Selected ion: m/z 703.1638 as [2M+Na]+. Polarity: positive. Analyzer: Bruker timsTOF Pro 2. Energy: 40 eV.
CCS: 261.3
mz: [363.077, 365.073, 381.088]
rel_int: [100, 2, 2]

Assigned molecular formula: C13H16F4N2O2S.
